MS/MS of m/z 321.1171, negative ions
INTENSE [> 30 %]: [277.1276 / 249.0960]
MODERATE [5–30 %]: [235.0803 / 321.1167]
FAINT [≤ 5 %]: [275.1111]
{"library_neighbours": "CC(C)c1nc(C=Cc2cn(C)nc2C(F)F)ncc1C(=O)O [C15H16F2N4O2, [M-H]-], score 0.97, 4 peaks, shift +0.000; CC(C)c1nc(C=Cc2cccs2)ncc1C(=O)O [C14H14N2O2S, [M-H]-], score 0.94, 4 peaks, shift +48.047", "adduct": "[M-H]-", "candidate_formulas": "C15H16F2N4O2 (+0.8 ppm), C17H20ClFN2O (-1.4 ppm), C20H19ClN2 (+2.2 ppm), C9H21ClF2N4O4 (+7.6 ppm); 53 CHNOPSFCl formulas within 10 ppm", "formula": "C15H16F2N4O2", "precursor_ion": "C15H15F2N4O2-", "smiles": "CC(C)c1nc(C=Cc2cnn(CC(F)F)c2)ncc1C(=O)O", "instrument": "Bruker timsTOF Pro 2", "collision_energy": "20 eV", "ccs": "188.2"}
